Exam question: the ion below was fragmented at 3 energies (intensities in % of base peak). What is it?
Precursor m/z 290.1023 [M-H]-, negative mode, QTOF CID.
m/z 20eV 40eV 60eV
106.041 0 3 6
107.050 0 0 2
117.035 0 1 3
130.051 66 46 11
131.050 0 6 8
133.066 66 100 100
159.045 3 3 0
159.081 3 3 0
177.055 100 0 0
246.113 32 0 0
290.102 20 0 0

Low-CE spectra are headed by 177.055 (C10H9O3-); high-CE spectra are headed by 133.066 (C9H9O-).
{"fragments": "246.113 C14H16NO3-, 177.055 C10H9O3-, 133.066 C9H9O-, 130.051 C5H8NO3-", "formula": "C15H17NO5", "name": "4-(3,4-dihydro-2H-1-benzopyran-4-carbonyl)morpholine-3-carboxylic acid", "smiles": "O=C(O)C1COCCN1C(=O)C1CCOc2ccccc21"}
